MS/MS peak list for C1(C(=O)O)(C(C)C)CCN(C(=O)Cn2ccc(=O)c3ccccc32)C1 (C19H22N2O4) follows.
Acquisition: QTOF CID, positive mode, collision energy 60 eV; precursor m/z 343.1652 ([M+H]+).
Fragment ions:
moz <- c(81.070, 83.086, 96.045, 109.065, 112.112, 114.056, 127.076, 130.066, 140.108, 142.123, 146.061, 158.061, 159.069, 170.118, 186.055, 215.082)
i <- c(0.426, 0.297, 0.270, 0.302, 0.843, 0.171, 0.629, 0.851, 0.189, 0.212, 0.173, 0.691, 1.000, 0.459, 0.173, 0.272)
annotation <- c("C6H9+", "C6H11+", "C5H6NO+", "C7H9O+", "C7H14N+", "C5H8NO2+", "C7H11O2+", "C9H8N+", "C8H14NO+", "C8H16NO+", "C9H8NO+", "C10H8NO+", "C10H9NO+", "C9H16NO2+", "C11H8NO2+", "C12H11N2O2+")
